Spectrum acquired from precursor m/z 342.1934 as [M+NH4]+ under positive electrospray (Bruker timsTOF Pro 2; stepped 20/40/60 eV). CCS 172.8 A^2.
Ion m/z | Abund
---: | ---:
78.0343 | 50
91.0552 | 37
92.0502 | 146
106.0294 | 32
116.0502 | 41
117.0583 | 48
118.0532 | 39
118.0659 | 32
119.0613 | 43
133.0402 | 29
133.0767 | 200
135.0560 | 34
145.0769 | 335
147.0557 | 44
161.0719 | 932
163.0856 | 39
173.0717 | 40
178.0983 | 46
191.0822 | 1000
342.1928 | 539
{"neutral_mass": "324.1586", "precursor_ion": "C18H24N5O2+", "fragments": "191.0822 C10H11N2O2+, 178.0983 C9H12N3O+, 161.0719 C9H9N2O+, 145.0769 C9H9N2+, 133.0767 C8H9N2+, 117.0583 C8H7N+, 92.0502 C6H6N+, 78.0343 C5H4N+", "formula": "C18H20N4O2", "rdbe": "11", "groups": "amide; nitrile; pyridine", "smiles": "CC(C)Oc1ccc(C(=O)N(CCC#N)Cc2ccccn2)cn1", "name": "N-(2-cyanoethyl)-6-(propan-2-yloxy)-N-[(pyridin-2-yl)methyl]pyridine-3-carboxamide"}
